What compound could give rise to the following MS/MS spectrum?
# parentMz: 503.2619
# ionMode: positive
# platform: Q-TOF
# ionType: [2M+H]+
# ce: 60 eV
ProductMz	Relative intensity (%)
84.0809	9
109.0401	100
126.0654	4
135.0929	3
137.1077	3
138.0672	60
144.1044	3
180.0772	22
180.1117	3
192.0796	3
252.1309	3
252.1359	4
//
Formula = C12H17N3O3
Rdbe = 6
Smiles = Cc1cc(C(=O)N(CCC(=O)O)CC2CC2)n[nH]1
